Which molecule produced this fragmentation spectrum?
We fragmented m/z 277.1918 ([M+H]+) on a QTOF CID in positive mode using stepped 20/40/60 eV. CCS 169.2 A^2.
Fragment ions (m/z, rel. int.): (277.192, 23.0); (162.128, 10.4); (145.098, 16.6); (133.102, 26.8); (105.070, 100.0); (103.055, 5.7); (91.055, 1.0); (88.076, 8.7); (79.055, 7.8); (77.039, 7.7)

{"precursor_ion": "C16H25N2O2+", "fragments": "162.128 C11H16N+, 145.098 C6H13N2O2+, 133.102 C10H13+, 105.070 C8H9+, 88.076 C4H10NO+", "diagnostic_ions": "77.039 = phenyl", "formula": "C16H24N2O2", "smiles": "O1CCN(C(=O)CNC(C)Cc2ccccc2C)CC1"}
